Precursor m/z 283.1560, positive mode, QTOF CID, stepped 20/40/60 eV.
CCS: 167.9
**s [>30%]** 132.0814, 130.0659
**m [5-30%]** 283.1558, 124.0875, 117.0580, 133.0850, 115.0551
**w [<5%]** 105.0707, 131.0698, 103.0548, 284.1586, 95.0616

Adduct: [M+H]+
Based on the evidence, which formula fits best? C16H18N4O
Structure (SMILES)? C(=O)(C1Cc2ccccc2CN1)N1CCc2[nH]ncc2C1
